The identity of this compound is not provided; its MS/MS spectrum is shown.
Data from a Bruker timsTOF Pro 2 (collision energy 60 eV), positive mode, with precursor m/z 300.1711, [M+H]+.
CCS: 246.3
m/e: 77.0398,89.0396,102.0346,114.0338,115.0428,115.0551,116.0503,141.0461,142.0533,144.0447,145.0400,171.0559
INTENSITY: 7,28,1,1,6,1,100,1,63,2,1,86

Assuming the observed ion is [M+H]+, M is 300.1711 - 1.0073 = 299.1638 Da.
Formula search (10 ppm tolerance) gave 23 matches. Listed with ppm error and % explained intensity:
C17H21N3O2 +1.5 ppm, 100%
C9H25N5O4S +3.7 ppm, 51%
C10H18FN9O +6.6 ppm, 69%
C17H21N3O2 accounts for the largest share of fragment intensity and is selected (+1.5 ppm, RDBE 9).
Annotated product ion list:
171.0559 C10H7N2O+, loss of C7H15NO
142.0533 C9H6N2+, loss of C8H16NO2
77.0398 C6H5+, loss of C11H17N3O2; phenyl
Substructure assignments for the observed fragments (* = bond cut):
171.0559 *C(=O)c1ccn(-c2ccccc2)n1
142.0533 *c1ccn(-c2ccccc2)n1
77.0398 *c1ccccc1
Hence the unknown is CC1CC(CO)CCN1C(=O)c1ccn(-c2ccccc2)n1, corresponding to C17H21N3O2.
